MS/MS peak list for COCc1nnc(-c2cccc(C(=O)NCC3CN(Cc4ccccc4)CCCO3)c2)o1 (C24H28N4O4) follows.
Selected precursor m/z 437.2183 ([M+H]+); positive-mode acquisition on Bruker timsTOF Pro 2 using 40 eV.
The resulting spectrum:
picco 91.0544: 100 / picco 112.0760: 9 / picco 114.0918: 2 / picco 134.0967: 2 / picco 148.1129: 2 / picco 204.1387: 15 / picco 217.0612: 11 / picco 290.1141: 5 / picco 437.2185: 5
